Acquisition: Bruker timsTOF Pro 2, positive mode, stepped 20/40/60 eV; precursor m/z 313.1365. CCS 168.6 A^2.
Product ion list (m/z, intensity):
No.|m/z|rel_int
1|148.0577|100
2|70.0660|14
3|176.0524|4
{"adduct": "[M+H]+", "candidate_formulas": "C10H24N4O3S2 (+0.8 ppm), C15H18F2N2O3 (+2.2 ppm), C11H17FN8S (+3.6 ppm), C15H21FN2O2S (-5.0 ppm), C8H21FN8S2 (-7.2 ppm); 40 CHNOPSFCl formulas within 10 ppm", "formula": "C15H18F2N2O3", "precursor_ion": "C15H19F2N2O3+", "fragments": "176.0524 C7H8F2NO2+; 148.0577 C6H8F2NO+; 70.0660 C4H8N+", "diagnostic_ions": "70.0660 = pyrrolinium (proline/pyrrolidine immonium)", "rdbe": "7", "smiles": "FC(F)C(=O)N1CCCC1C(=O)Nc1cc(C)ccc1OC"}
